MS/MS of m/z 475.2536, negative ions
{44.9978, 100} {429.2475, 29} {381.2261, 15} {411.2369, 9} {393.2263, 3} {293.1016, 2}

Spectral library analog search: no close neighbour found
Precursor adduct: [M+HCOO]-
From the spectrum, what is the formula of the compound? C22H38O8
Product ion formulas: 429.2475 C22H37O8-, 381.2261 C21H33O6-, 44.9978 CHO2-
Structural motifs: alcohol; methoxy; epoxide
Which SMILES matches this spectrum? COC1OC(OC)C(O)(CCC2(C)C(C)CCC3(C)C2CC(O)C(O)C32CO2)C1O
Instrument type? Orbitrap ID-X
CE: 30% (normalized)
